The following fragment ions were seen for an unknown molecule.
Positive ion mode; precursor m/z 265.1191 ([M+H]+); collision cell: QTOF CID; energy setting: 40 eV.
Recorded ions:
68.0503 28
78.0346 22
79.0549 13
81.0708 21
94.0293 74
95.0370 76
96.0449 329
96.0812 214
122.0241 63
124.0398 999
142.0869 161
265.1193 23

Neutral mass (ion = [M+H]+): 265.1191 - 1.0073 = 264.1118 Da.
Against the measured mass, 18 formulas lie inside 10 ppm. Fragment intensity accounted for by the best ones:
C10H17FN2O5 -1.2 ppm, 40%
C13H16N2O4 +3.1 ppm, 96%
C8H17ClN6O2 +6.3 ppm, 40%
C7H17N6O3P +7.0 ppm, 94%
C10H20N2O4S -9.7 ppm, 40%
Final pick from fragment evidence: C13H16N2O4, at +3.1 ppm, RDBE 7.
Annotated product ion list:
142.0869 C7H12NO2+, loss of C6H5NO2
124.0398 C6H6NO2+, loss of C7H11NO2
122.0241 C6H4NO2+, loss of C7H13NO2
96.0812 C6H10N+, loss of C7H7NO4
96.0449 C5H6NO+, loss of C8H11NO3
95.0370 C5H5NO+, loss of C8H12NO3
94.0293 C5H4NO+, loss of C8H13NO3
Bond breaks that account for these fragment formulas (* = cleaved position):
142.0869 *N1CCC(C(=O)O)CC1C
124.0398 *C(=O)c1cncc(O)c1
122.0241 *C(=O)c1cncc(O)c1
96.0812 *C1CCN(*)C(C)C1
Note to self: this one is c1ncc(C(=O)N2CCC(C(=O)O)CC2C)cc1O, C13H16N2O4.
